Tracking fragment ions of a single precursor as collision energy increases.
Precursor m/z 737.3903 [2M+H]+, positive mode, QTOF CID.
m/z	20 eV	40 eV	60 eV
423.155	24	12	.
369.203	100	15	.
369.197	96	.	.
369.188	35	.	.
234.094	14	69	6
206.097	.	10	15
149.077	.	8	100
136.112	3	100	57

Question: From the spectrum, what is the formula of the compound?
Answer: C22H25FN2O2
Question: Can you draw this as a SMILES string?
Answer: Cc1cc(C)c(NC(=O)CNC(=O)C2(c3cccc(F)c3)CCC2)c(C)c1
